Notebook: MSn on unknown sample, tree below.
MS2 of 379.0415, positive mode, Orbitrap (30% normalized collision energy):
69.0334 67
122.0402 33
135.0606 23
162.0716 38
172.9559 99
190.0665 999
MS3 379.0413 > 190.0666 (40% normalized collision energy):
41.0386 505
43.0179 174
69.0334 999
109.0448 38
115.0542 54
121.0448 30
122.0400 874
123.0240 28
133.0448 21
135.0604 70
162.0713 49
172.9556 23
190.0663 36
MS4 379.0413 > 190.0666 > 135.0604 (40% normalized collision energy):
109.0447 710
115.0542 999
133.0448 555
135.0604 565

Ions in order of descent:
C18H14Cl2FN2O2+ -(C7H5Cl2NO)-> C11H9FNO+ -(C2HNO)-> C9H8F+
Which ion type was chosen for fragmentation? [M+H]+. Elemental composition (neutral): C18H13Cl2FN2O2. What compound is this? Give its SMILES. O=C(NCCc1coc(-c2ccc(F)cc2)n1)c1cccc(Cl)c1Cl. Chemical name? 2,3-dichloro-N-{2-[2-(4-fluorophenyl)-1,3-oxazol-4-yl]ethyl}benzamide.
